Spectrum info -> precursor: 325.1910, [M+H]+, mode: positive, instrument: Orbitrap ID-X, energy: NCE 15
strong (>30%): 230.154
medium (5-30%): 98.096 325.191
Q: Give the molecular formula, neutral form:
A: C20H24N2O2
Q: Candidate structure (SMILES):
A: Cc1cccc(CC(=O)N2CCCC(COc3ccncc3)C2)c1
